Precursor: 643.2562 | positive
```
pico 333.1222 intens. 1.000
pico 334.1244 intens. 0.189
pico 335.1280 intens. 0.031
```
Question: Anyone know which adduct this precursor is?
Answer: [2M+Na]+
Question: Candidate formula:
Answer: C15H19FN2O4
Question: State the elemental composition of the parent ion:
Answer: C30H38F2N4NaO8+
Question: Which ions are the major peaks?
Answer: 333.1222 C15H19FN2NaO4+
Question: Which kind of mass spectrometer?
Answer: Bruker timsTOF Pro 2
Question: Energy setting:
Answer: 40 eV
Question: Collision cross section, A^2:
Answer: 244.2
